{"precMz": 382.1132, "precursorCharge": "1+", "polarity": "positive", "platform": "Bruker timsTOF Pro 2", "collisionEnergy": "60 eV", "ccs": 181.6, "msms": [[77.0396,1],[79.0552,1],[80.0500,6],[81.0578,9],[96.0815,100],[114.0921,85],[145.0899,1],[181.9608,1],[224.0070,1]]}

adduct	[M+H]+
formula	C17H24BrN3O2
fragments	114.0921 C6H12NO+; 96.0815 C6H10N+; 81.0578 C5H7N+; 80.0500 C5H6N+
groups	amide, alcohol, tertiary amine, aniline nitrogen, benzene ring, pyrrolidine, aryl bromide
smiles	CN1CC(O)CC1(C)C(=O)NC1CCN(c2ccccc2Br)C1
